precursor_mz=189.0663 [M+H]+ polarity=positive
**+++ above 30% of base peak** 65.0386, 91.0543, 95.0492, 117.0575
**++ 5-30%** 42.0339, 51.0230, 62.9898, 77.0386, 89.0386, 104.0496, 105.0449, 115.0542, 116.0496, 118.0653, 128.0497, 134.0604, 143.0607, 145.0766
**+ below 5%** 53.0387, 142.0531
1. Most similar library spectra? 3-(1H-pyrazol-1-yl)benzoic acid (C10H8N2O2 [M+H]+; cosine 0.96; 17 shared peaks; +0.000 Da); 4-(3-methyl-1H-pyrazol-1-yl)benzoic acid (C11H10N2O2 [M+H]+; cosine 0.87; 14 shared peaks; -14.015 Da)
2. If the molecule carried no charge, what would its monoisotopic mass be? 188.0586
3. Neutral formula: C10H8N2O2
4. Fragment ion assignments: 145.0766 C9H9N2+, 143.0607 C9H7N2+, 142.0531 C9H6N2+, 128.0497 C9H6N+, 95.0492 C6H7O+, 89.0386 C7H5+, 77.0386 C6H5+
5. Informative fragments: 77.0386 = phenyl
6. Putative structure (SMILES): c1cc(-n2cccn2)ccc1C(=O)O
7. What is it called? 4-(1H-Pyrazol-1-yl)benzoic acid
8. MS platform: Orbitrap ID-X
9. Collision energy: NCE 60
